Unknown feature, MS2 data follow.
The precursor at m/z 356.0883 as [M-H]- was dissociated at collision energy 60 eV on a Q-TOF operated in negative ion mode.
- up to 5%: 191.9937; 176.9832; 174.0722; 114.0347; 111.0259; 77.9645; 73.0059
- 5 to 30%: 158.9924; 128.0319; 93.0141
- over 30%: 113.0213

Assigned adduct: [M-H]-. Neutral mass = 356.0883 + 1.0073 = 357.0956 Da.
Elemental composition C15H17F2N3O3S (-0.8 ppm, RDBE 8), picked from 103 formulas within 10 ppm.
With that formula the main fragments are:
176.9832 C6H3F2O2S-, loss of C9H13N3O
158.9924 C6H4FO2S-, loss of C9H12FN3O
113.0213 C6H3F2-, loss of C9H13N3O3S
93.0141 C6H2F-, loss of C9H14FN3O3S
Parts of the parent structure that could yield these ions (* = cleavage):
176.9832 *S(=O)(=O)c1cccc(F)c1F
113.0213 *c1cccc(F)c1F
Structure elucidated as Cc1nnc(CC2CCC(NS(=O)(=O)c3cccc(F)c3F)C2)o1; its formula is C15H17F2N3O3S.
